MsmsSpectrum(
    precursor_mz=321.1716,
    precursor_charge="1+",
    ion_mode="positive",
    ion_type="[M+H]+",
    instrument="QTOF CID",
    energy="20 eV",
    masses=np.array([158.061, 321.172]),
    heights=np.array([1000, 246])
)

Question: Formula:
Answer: C19H20N4O
Question: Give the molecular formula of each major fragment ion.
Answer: 158.061 C10H8NO+
Question: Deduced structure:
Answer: Cn1ccc2ccc(C(=O)Nc3cccnc3N3CCCC3)cc21
